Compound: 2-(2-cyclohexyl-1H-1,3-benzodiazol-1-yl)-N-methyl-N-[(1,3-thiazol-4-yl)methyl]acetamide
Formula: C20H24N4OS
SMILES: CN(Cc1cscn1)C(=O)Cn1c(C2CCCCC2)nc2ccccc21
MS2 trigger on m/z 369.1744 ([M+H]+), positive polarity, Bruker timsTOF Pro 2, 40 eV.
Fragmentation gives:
strong (>30%): 369.175 241.134 169.043
medium (5-30%): 213.139 127.033 126.001 98.007
weak (<5%): 199.124 185.108 159.092 159.056 145.077
CCS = 188.4
